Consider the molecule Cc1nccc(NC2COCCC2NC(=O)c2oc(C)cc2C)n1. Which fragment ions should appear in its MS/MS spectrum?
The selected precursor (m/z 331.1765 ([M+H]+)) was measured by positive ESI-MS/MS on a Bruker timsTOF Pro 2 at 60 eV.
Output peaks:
164.083	5
162.103	3
136.087	12
134.072	3
123.045	100
122.072	11
110.072	20
109.077	6
95.061	10
94.052	3
93.045	5
83.049	3
CCS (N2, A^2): 185.9
